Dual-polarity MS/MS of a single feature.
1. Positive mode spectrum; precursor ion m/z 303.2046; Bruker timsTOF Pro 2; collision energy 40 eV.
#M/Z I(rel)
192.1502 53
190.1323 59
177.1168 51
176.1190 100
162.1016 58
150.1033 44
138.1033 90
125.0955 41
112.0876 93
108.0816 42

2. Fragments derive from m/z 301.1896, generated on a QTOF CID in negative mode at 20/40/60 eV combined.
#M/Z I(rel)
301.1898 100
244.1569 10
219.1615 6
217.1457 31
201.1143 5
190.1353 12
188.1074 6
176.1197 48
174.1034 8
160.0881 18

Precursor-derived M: 302.1973 from 303.2046 as [M+H]+; 302.1969 from 301.1896 as [M-H]-.
- Anyone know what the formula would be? C14H22N8
- Label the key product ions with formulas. from the [M+H]+ precursor, 192.1502 C11H18N3+, 176.1190 C10H14N3+, 162.1016 C9H12N3+, 138.1033 C7H12N3+, 112.0876 C5H10N3+
- SMILES: C1CC1C1CN(c2nnnn2C)CC1c1nc(C(C)C)n[nH]1
